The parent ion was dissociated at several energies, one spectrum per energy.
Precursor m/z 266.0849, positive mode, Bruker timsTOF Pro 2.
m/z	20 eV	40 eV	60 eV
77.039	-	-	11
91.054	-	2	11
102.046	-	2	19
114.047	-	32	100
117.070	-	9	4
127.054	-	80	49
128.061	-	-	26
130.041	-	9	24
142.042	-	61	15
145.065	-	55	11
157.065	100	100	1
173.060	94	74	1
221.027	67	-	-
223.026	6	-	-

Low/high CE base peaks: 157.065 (C11H9O+) / 114.047 (C9H6+).
1. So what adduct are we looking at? [M+H]+
2. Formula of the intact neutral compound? C13H15NO3S
3. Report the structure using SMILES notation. COc1ccc(S(=O)(=O)N(C)C)c2ccccc12
